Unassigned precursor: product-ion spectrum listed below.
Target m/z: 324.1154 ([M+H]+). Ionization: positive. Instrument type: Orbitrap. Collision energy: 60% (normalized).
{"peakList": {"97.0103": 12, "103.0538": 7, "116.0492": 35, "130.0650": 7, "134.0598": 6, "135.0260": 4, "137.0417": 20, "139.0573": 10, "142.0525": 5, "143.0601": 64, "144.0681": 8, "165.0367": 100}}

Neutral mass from [M+H]+: 324.1154 - 1.0073 = 323.1081 Da.
Neutral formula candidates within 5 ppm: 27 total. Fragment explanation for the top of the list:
C8H15F2N9OS -2.2 ppm, 100%
C10H13N9O4 -2.9 ppm, 96%
C18H17N3OS -3.4 ppm, 100%
Tied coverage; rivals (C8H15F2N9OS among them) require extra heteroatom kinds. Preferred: C18H17N3OS, -3.4 ppm, RDBE 12.
Working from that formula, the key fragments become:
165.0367 C9H9OS+, loss of C9H9N3
144.0681 C9H8N2+, loss of C9H10NOS
143.0601 C9H7N2+, loss of C9H11NOS
139.0573 C8H11S+, loss of C10H7N3O
137.0417 C8H9S+, loss of C10H9N3O
116.0492 C8H6N+, loss of C10H12N2OS
97.0103 C5H5S+, loss of C13H13N3O
Our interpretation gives N'-(1H-indol-3-ylmethylene)-4,5,6,7-tetrahydro-1-benzothiophene-3-carbohydrazide (C18H17N3OS): O=C(NN=Cc1c[nH]c2ccccc12)c1csc2c1CCCC2
